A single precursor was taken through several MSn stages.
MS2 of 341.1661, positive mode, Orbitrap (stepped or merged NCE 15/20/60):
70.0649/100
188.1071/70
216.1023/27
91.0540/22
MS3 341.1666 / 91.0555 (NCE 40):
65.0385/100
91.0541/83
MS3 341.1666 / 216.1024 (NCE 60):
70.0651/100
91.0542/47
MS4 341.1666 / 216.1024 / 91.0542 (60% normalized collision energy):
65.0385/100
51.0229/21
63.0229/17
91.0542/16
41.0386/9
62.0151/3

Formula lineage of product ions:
C20H22FN2O2+, minus C7H8FN gives C13H14NO2+, minus C6H7NO2 gives C7H7+
adduct: [M+H]+
formula: C20H21FN2O2
smiles: Cc1ccc(F)cc1NC(=O)C1CCCN1C(=O)Cc1ccccc1
